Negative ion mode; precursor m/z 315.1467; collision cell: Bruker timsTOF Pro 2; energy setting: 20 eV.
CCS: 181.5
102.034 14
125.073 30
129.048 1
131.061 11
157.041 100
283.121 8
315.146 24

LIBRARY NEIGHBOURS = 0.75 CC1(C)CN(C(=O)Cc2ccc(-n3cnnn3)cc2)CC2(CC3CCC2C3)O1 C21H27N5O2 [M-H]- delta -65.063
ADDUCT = [M-H]-
CANDIDATE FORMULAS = C16H20N4O3 (+1.4 ppm), C14H25N2O4P (-3.9 ppm), C15H25ClN2O3 (-4.4 ppm), C15H24O7 (+5.6 ppm), C16H25FO3S (+9.9 ppm); 37 CHNOPSFCl formulas within 10 ppm
FORMULA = C16H20N4O3
FRAGMENTS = 157.041 C9H5N2O-; 125.073 C6H9N2O-; 102.034 C7H4N-
SMILES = COC(=O)N1CCCC(NC(=O)NCc2ccc(C#N)cc2)C1
